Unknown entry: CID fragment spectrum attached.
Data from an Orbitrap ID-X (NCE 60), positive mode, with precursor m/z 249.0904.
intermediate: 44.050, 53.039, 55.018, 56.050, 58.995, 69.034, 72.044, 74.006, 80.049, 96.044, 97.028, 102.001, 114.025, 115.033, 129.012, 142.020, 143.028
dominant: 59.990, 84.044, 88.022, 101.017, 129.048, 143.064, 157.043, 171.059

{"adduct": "[M+H]+", "formula": "C9H16N2O4S", "groups": "alcohol; thioether", "smiles": "CCNC1=NC2C(OC(CO)C(O)C2O)S1"}
